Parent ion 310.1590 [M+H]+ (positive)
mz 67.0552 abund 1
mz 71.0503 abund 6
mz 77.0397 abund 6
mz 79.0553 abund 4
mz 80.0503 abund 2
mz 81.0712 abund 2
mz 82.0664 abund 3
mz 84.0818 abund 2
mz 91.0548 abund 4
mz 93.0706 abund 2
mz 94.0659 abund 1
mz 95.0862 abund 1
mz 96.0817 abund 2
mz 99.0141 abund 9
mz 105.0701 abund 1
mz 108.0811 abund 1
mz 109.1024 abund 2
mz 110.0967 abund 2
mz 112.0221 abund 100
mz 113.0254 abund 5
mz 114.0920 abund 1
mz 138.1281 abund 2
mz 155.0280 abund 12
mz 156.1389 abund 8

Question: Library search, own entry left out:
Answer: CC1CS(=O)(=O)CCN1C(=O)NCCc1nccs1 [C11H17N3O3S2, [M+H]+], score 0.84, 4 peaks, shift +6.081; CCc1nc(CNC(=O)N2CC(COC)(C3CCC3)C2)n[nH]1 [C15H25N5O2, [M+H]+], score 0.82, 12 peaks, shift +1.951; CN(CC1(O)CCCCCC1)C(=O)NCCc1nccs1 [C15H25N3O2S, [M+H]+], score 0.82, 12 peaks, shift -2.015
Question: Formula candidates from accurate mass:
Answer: C8H23N9S2 (-0.2 ppm), C13H17F2N7 (+1.2 ppm), C15H23N3O2S (+2.0 ppm), C10H24ClN7S (+4.8 ppm); 27 CHNOPSFCl formulas within 10 ppm
Question: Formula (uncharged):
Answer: C15H23N3O2S
Question: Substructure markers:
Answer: 84.0818 = tetrahydropyridinium (piperidine type)
Question: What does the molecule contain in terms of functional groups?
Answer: urea; piperidine; thiazole
Question: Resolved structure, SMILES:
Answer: O=C(NCCc1nccs1)N1CCC(C2CCCO2)CC1
Question: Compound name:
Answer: 4-(oxolan-2-yl)-N-[2-(1,3-thiazol-2-yl)ethyl]piperidine-1-carboxamide
Question: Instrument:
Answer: Bruker timsTOF Pro 2
Question: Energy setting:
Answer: 60 eV
Question: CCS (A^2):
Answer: 176.8
